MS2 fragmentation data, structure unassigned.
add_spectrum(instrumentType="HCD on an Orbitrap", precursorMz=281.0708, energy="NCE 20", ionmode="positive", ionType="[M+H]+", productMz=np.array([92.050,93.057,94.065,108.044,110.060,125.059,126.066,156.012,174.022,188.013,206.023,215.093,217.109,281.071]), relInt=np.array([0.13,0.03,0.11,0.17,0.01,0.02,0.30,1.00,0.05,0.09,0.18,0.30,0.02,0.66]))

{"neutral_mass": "280.0630", "precursor_ion": "C11H13N4O3S+", "fragments": "188.013 C5H6N3O3S+; 156.012 C6H6NO2S+; 126.066 C5H8N3O+; 94.065 C6H8N+; 93.057 C6H7N+; 92.050 C6H6N+", "formula": "C11H12N4O3S", "rdbe": "8", "class": "Benzene and substituted derivatives / Benzenesulfonamides", "groups": "methoxy, aniline nitrogen, sulfonamide, benzene ring, pyrimidine", "smiles": "COc1cnc(NS(=O)(=O)c2ccc(N)cc2)nc1", "name": "sulfameter"}
